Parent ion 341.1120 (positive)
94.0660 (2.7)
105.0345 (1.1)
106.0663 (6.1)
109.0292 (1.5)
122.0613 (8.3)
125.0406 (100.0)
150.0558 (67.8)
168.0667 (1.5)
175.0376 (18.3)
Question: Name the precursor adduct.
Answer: [M+H]+
Question: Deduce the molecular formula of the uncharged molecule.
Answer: C16H15F3N2O3
Question: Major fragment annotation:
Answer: 175.0376 C8H6F3O+
Question: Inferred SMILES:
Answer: Cc1cc(=O)c(C(=O)NCc2ccc(OC(F)F)c(F)c2)cn1C
Question: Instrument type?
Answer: Bruker timsTOF Pro 2
Question: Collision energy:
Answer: 40 eV
Question: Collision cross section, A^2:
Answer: 181.2
